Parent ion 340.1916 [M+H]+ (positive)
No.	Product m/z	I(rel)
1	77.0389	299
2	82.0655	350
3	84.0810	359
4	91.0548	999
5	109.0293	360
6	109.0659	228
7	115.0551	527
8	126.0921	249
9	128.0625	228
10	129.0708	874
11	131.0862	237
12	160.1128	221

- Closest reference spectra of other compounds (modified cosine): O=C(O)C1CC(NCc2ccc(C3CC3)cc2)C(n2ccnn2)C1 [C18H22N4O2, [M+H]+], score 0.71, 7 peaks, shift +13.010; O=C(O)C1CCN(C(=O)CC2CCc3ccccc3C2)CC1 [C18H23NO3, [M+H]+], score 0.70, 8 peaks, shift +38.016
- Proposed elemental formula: C21H25NO3
- Can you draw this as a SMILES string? c1cc(OC)ccc1OCC(=O)N1CCC(Cc2ccccc2)CC1
- Which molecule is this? 1-(4-benzylpiperidin-1-yl)-2-(4-methoxyphenoxy)ethan-1-one
- MS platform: Bruker timsTOF Pro 2
- CE: 60 eV
- CCS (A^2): 192.2
